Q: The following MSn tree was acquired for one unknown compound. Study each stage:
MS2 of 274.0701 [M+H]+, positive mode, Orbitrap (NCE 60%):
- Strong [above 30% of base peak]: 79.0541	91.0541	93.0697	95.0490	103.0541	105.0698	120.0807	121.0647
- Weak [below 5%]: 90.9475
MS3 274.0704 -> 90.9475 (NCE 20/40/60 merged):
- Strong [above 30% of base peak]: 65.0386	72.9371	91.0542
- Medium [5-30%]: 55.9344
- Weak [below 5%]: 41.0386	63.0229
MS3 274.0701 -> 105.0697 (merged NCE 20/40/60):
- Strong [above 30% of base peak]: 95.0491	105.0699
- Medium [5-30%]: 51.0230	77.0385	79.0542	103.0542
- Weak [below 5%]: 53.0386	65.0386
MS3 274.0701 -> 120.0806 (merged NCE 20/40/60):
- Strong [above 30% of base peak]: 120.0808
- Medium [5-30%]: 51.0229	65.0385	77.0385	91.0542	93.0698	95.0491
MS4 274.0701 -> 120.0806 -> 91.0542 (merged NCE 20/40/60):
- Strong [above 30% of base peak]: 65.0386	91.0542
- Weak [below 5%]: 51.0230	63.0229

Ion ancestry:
C15H13FNOS+ -(C7H4FNOS)-> C8H9+
FORMULA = C15H12FNOS
CLASS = Organoheterocyclic compounds > Benzothiazoles
SMILES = Cc1ccc(C)c(-n2sc3cc(F)ccc3c2=O)c1
